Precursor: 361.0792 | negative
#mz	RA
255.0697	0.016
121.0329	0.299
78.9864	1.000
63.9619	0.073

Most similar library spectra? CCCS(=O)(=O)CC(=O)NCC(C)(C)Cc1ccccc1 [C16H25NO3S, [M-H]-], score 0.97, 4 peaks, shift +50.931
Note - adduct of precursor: [M-H]-
Monoisotopic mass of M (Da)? 362.0867
Formula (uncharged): C15H20ClFN2O3S
Which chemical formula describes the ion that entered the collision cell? C15H19ClFN2O3S-
What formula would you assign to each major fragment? 121.0329 C4H9O2S-; 78.9864 CH3O2S-; 63.9619 O2S-
Sum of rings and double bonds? 6
Structure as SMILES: CC(C)S(=O)(=O)CC(=O)NC1CCN(c2ccc(F)c(Cl)c2)C1
Which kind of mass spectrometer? Bruker timsTOF Pro 2
Collision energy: 40 eV
Collision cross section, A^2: 187.0
